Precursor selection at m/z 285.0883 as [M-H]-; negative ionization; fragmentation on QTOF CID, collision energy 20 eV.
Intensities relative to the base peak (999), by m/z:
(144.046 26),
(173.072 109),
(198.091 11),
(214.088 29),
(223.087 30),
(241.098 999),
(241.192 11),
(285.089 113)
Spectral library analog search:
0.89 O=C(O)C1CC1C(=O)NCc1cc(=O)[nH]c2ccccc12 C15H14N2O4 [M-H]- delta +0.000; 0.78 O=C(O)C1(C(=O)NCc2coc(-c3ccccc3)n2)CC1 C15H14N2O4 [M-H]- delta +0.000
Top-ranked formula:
C15H14N2O4
Precursor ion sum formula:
C15H13N2O4-
Detected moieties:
carboxylic acid, amide, benzene ring, pyridine
Assigned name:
1-{[(2-oxo-1,2-dihydroquinolin-4-yl)methyl]carbamoyl}cyclopropane-1-carboxylic acid
Translate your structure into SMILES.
O=C(O)C1(C(=O)NCc2cc(=O)[nH]c3ccccc23)CC1
